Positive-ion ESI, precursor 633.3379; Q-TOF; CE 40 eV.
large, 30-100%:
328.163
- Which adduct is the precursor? [2M+Na]+
- Neutral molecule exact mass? 305.1739
- From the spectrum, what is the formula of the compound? C16H23N3O3
- Fragmentation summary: 328.163 C16H23N3NaO3+
